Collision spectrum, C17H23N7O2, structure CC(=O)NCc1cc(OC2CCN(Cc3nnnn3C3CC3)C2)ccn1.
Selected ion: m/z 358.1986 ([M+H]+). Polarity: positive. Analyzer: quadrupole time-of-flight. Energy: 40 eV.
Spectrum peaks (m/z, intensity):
# dominant (above 30% of base peak)
164.119 [C9H14N3+]
# intermediate (5-30%)
125.071 [C6H9N2O+]; 82.066 [C5H8N+]; 136.088; 95.061 [C5H7N2+]; 167.082 [C8H11N2O2+]; 149.071 [C8H9N2O+]; 248.139 [C13H18N3O2+]
